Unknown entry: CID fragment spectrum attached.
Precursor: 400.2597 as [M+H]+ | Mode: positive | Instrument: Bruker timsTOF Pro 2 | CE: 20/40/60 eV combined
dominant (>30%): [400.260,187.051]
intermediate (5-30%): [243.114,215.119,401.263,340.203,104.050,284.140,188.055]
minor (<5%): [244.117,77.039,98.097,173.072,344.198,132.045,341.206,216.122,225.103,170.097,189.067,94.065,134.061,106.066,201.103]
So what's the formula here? C23H33N3O3. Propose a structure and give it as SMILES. CCCOC1CCCN(C(=O)c2nn(-c3ccccc3)cc2OCC(C)C)CC1.
